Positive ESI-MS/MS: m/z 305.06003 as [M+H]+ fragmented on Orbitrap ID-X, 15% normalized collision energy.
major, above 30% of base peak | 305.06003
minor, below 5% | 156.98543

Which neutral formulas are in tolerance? C14H10ClFN4O (+0.1 ppm), C7H18ClN4O3PS (+0.6 ppm), C9H7F3N6O3 (-1.4 ppm), C11H11ClF2N4O2 (-3.6 ppm), C9H10ClF5N4 (+4.4 ppm); 34 CHNOPSFCl formulas within 5 ppm
Best-fit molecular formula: C14H10ClFN4O
Structure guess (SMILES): Cc1ccn2c(NC(=O)c3cc(F)ccc3Cl)nnc2c1
Can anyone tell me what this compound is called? 2-chloro-5-fluoro-N-{7-methyl-[1,2,4]triazolo[4,3-a]pyridin-3-yl}benzamide
